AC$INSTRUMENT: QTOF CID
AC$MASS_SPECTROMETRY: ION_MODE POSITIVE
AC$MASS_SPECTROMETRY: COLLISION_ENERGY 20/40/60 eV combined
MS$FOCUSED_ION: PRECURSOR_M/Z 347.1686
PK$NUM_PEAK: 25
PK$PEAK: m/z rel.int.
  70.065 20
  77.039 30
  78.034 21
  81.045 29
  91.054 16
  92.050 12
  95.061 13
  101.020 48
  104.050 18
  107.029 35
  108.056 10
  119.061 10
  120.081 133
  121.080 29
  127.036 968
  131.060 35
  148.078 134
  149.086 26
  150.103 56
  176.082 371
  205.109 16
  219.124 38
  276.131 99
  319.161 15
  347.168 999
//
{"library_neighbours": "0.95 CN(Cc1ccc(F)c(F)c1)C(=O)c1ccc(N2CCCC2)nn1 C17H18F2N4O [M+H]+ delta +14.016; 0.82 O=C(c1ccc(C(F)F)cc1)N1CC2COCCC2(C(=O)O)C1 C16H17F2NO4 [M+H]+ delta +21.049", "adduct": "[M+H]+", "neutral_mass": "346.1605", "formula": "C18H20F2N4O", "diagnostic_ions": "77.039 = phenyl; 70.065 = pyrrolinium (proline/pyrrolidine immonium)", "groups": "amide; benzene ring; pyrrolidine; aryl fluoride", "smiles": "CCN(Cc1ccc(F)c(F)c1)C(=O)c1ccc(N2CCCC2)nn1"}
